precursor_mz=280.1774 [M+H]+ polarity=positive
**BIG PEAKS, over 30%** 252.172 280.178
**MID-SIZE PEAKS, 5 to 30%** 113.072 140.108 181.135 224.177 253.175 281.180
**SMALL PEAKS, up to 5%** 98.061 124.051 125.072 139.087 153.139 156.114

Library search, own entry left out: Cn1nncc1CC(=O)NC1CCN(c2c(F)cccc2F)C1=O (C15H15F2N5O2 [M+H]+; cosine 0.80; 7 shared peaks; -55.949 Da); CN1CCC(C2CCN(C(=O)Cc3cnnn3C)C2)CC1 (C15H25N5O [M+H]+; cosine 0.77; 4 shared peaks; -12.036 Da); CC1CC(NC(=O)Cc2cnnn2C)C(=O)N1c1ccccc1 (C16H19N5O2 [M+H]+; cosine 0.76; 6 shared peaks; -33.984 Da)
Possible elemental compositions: C10H22FN5O3 (-1.9 ppm), C13H21N5O2 (+2.1 ppm), C10H25N5O2S (-9.9 ppm); 8 CHNOPSFCl formulas within 10 ppm
Neutral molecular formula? C13H21N5O2
Exam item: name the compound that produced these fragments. 4-[2-(1-methyl-1H-1,2,3-triazol-5-yl)acetyl]-3-(2-methylpropyl)piperazin-2-one
Give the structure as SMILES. CC(C)CC1C(=O)NCCN1C(=O)Cc1cnnn1C
Instrument: Bruker timsTOF Pro 2
Energy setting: 20 eV
Collision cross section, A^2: 170.4
